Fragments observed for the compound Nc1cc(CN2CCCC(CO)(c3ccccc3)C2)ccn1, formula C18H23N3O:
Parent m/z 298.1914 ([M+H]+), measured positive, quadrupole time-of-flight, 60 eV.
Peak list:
- 78.035   8 (C5H4N+)
- 80.050   100 (C5H6N+)
- 91.055   63 (C7H7+)
- 95.061   11 (C5H7N2+)
- 96.081   12 (C6H10N+)
- 107.061   29 (C6H7N2+)
- 108.068   38 (C6H8N2+)
- 115.054   11 (C9H7+)
- 128.062   17 (C10H8+)
- 129.070   14 (C10H9+)
- 144.082   6 (C10H10N+)
Ion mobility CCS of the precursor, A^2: 171.2
